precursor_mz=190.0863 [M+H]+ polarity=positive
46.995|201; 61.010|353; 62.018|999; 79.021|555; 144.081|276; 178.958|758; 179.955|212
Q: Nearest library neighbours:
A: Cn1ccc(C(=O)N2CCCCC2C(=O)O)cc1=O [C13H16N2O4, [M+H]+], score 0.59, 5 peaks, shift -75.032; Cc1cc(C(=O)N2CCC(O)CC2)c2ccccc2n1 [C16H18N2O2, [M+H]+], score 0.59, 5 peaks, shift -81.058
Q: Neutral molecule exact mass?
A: 189.0790
Q: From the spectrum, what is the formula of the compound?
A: C11H11NO2
Q: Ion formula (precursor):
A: C11H12NO2+
Q: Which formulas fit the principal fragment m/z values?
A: 144.081 C10H10N+
Q: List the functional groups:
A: carboxylic acid; primary amine; benzene ring; alkyne
Q: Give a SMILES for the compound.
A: C#Cc1ccc(CC(N)C(=O)O)cc1
Q: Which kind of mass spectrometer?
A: Orbitrap ID-X
Q: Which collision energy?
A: 20% (normalized)
